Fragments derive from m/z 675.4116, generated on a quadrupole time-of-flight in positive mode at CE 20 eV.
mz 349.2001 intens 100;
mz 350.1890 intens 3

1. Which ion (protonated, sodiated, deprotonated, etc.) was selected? [2M+Na]+
2. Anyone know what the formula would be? C19H26N4O
